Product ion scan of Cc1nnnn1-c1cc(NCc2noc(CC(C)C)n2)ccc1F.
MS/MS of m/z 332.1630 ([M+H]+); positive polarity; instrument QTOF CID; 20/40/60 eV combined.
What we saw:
mz,intensity,formula
131.0611,11,
149.0517,20,
150.0596,53,
165.0701,12,
173.0829,15,
178.0784,100,C9H9FN3+
200.0940,39,
332.1636,11,C15H19FN7O+
